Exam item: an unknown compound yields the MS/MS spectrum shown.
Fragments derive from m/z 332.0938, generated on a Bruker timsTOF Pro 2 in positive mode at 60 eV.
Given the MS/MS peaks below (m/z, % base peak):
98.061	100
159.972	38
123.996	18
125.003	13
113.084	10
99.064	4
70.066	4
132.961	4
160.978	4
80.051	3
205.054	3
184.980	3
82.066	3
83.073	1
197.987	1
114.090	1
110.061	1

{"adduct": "[M+H]+", "formula": "C14H19Cl2N3O2", "name": "1-[(3,5-dichloropyridin-2-yl)methyl]-2-(methoxymethyl)-N-methylpyrrolidine-2-carboxamide", "smiles": "CNC(=O)C1(COC)CCCN1Cc1ncc(Cl)cc1Cl"}
